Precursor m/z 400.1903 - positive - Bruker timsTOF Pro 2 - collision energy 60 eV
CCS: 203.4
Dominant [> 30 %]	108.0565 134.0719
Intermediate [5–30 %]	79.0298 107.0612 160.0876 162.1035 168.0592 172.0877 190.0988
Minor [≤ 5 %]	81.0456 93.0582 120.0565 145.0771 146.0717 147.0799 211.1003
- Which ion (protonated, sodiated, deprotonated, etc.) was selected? [M+H]+
- What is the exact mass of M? 399.1826
- Which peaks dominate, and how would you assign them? 172.0877 C10H10N3+, 168.0592 C9H11ClN+, 162.1035 C9H12N3+, 160.0876 C9H10N3+, 134.0719 C7H8N3+, 108.0565 C5H6N3+, 107.0612 C6H7N2+, 79.0298 C4H3N2+
- How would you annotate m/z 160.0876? C9H10N3+
- What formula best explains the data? C21H26ClN5O
- Degrees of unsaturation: 11
- Predicted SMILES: Cc1ccc(Cl)cc1N1CCN(C(=O)C2CCN(c3cnccn3)CC2)CC1
